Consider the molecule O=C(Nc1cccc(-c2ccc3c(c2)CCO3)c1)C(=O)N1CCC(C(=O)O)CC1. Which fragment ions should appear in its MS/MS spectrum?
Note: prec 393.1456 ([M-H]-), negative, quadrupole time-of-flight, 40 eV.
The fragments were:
- over 30%: 128.0713 [C6H10NO2-]; 210.0926 [C14H12NO-]
- 5 to 30%: 236.0716 [C15H10NO2-]; 349.1561 [C21H21N2O3-]; 393.1464 [C22H21N2O5-]
- up to 5%: 321.1603 [C20H21N2O2-]
CCS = 197.8
